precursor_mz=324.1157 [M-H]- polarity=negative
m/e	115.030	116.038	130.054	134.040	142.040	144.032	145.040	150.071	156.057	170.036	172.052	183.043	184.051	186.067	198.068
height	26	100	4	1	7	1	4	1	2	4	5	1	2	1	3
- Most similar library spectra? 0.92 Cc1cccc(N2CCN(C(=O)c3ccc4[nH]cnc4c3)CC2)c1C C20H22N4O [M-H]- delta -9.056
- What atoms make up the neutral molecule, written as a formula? C18H16FN3O2
- Annotated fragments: 172.052 C9H6N3O-, 170.036 C9H4N3O-, 142.040 C8H4N3-, 116.038 C7H4N2-, 115.030 C7H3N2-
- Suggested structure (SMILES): C1COC(c2ccc(F)cc2)CN1C(=O)c1ccc2[nH]cnc2c1
- Instrument: Bruker timsTOF Pro 2
- Collision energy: 60 eV
- CCS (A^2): 179.2
